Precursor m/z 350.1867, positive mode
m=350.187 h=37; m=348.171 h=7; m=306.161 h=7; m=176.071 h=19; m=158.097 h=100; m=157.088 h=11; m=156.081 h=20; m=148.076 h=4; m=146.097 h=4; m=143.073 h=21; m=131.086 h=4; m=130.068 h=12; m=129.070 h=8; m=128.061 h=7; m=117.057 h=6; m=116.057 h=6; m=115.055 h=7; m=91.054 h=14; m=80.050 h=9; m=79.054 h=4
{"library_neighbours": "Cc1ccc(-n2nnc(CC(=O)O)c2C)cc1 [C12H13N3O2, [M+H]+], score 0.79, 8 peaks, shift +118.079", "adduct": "[M+H]+", "neutral_mass": "349.1790", "formula": "C21H23N3O2", "fragments": "176.071 C10H10NO2+; 158.097 C11H12N+; 157.088 C11H11N+; 156.081 C11H10N+; 143.073 C10H9N+; 129.070 C10H9+; 115.055 C9H7+; 91.054 C7H7+", "diagnostic_ions": "91.054 = benzyl/tropylium", "groups": "amide; aniline nitrogen; benzene ring", "smiles": "C1=CCN(c2cccc(CNC(=O)c3ccc(C)c(NC(C)=O)c3)c2)C1", "instrument": "Bruker timsTOF Pro 2", "collision_energy": "20/40/60 eV combined", "ccs": "182.7"}
